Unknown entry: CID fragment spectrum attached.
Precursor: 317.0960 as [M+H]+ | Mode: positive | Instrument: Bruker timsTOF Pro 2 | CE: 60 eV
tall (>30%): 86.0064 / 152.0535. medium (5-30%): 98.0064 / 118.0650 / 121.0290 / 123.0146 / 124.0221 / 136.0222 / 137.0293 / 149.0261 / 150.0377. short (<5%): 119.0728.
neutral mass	316.0882
precursor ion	C16H17N2O3S+
fragments	152.0535 C8H10NS+; 124.0221 C6H6NS+; 86.0064 C3H4NS+
formula	C16H16N2O3S
rdbe	10
groups	carboxylic acid; amide; benzene ring; thiazole
smiles	O=C(O)c1ccc(C(=O)NC2(c3nccs3)CCCC2)cc1
